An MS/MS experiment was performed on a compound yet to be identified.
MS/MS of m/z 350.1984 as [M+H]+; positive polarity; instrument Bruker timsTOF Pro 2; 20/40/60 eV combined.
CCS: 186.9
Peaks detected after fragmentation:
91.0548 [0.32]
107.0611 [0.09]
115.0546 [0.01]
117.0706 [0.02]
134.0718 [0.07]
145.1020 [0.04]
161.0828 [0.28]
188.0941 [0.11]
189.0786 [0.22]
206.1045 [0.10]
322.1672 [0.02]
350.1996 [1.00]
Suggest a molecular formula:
C20H23N5O
Can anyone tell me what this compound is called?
2-{5,7-dimethyl-[1,2,4]triazolo[1,5-a]pyrimidin-2-yl}-N-[(1-phenylcyclobutyl)methyl]acetamide
Elucidated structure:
Cc1cc(C)n2nc(CC(=O)NCC3(c4ccccc4)CCC3)nc2n1
